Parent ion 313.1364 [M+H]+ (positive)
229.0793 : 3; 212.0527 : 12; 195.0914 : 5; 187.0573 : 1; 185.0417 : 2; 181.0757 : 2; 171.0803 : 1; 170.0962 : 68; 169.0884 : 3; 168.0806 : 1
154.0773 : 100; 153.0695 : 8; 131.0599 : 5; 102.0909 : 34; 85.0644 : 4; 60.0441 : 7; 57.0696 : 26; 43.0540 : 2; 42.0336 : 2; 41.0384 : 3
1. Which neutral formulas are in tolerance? C17H22ClFO2 (-0.4 ppm), C18H20N2OS (-1.6 ppm), C12H23Cl2FN4 (+2.4 ppm), C9H20N4O8 (+3.2 ppm), C11H17FN8S (+3.3 ppm); 18 CHNOPSFCl formulas within 5 ppm
2. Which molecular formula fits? C18H20N2OS
3. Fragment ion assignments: 212.0527 C13H10NS+, 170.0962 C12H12N+, 154.0773 C12H10+, 153.0695 C12H9+, 102.0909 C5H12NO+, 85.0644 C5H9O+, 60.0441 C2H6NO+, 57.0696 C4H9+
4. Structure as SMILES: CC(C)CC(=O)NC(=S)Nc1ccc2c3c(cccc13)CC2
5. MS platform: Orbitrap ID-X
6. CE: 60% (normalized)
